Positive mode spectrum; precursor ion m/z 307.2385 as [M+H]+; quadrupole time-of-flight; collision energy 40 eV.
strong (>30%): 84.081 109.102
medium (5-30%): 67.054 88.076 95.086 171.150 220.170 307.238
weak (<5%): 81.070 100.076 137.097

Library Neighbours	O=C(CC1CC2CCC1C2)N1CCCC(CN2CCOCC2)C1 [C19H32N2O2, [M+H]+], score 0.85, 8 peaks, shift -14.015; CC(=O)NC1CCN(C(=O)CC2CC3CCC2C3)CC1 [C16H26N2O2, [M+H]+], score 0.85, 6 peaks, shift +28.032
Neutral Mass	306.2307
Formula	C18H30N2O2
Fragments	171.150 C9H19N2O+, 109.102 C8H13+, 84.081 C5H10N+
Name	2-{bicyclo[2.2.1]heptan-2-yl}-1-[4-(morpholin-4-yl)piperidin-1-yl]ethan-1-one
Smiles	C1COCCN1C1CCN(C(=O)CC2CC3CCC2C3)CC1
